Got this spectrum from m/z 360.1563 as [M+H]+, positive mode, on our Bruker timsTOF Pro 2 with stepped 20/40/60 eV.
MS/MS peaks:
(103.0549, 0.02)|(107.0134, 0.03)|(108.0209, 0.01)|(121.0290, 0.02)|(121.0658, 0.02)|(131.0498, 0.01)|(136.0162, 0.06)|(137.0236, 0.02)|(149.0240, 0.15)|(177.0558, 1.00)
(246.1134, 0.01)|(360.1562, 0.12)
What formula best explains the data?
C18H21N3O5
Structure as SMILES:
Cn1cc(OC2COCC2NC(=O)c2cccc3c2OCCCO3)cn1
